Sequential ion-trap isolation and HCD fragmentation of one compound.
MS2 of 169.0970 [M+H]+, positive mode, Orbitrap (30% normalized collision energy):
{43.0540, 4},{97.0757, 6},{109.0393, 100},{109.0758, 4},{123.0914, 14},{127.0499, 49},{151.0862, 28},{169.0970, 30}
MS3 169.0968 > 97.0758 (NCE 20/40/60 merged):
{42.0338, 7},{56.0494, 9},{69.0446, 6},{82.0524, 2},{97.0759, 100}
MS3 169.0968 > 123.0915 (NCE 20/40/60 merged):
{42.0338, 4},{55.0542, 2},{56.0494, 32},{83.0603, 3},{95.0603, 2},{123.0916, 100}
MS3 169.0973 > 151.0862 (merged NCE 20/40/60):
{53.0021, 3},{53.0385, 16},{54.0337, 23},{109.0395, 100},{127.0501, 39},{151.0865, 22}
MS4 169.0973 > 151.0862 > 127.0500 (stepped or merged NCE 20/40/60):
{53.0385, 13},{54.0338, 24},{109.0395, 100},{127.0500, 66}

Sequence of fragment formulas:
C8H13N2O2+ -(C3H4O2)-> C5H9N2+
C8H13N2O2+ -(CH2O2)-> C7H11N2+
C8H13N2O2+ -(H2O)-> C8H11N2O+
1. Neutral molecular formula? C8H12N2O2
2. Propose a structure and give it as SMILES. C(C)(C)n1nc(C(=O)O)cc1C
